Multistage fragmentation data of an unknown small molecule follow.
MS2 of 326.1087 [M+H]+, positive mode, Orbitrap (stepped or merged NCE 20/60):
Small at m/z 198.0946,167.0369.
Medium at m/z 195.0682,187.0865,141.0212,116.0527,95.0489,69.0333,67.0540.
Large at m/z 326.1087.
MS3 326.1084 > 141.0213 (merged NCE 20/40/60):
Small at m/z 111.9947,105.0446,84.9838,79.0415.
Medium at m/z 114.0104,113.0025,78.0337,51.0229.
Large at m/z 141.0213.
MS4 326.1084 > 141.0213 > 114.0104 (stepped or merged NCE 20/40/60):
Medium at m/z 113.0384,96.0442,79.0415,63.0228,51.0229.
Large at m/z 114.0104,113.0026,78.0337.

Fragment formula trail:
C15H21ClN3OS+ -(C9H15NOS)-> C6H6ClN2+ -(CHN)-> C5H5ClN+
{"formula": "C15H20ClN3OS", "smiles": "O=C(C1CCCN(c2ccncc2Cl)C1)N1CCSCC1"}
